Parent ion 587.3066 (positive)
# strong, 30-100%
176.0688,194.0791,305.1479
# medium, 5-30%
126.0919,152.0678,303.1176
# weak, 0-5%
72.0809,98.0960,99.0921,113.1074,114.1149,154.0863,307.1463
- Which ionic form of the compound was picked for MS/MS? [2M+Na]+
- Formula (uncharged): C14H22N2O4
- Assign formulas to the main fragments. 305.1479 C14H22N2NaO4+; 194.0791 C8H13NNaO3+; 176.0688 C8H11NNaO2+
- Rings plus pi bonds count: 5
- 2D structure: O=C(O)CC1CCCN1C(=O)CN1CCCCCC1=O
- MS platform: Bruker timsTOF Pro 2
- Which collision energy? 60 eV
- CCS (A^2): 232.1
